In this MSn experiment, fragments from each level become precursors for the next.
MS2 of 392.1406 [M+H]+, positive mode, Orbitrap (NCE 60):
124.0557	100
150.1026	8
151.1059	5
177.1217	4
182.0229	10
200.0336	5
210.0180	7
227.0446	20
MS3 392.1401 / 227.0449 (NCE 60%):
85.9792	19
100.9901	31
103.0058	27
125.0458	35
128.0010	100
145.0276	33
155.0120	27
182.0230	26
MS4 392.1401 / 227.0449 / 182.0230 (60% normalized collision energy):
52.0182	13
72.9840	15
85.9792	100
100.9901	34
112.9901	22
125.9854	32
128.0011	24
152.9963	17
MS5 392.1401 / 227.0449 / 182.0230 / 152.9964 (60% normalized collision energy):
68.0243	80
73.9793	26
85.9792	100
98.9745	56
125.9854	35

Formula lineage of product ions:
C17H20ClFN7O+, minus C10H12FN gives C7H8ClN6O+, minus CH3NO gives C6H5ClN5+, minus CH3N gives C5H2ClN4+
FORMULA	C17H19ClFN7O
CLASS	Organoheterocyclic compounds > Diazines > Pyrimidines and pyrimidine derivatives
SMILES	CC(C)Oc1cc(Nc2nc(NC(C)c3ccc(F)cn3)ncc2Cl)[nH]n1
NAME	AZ-23
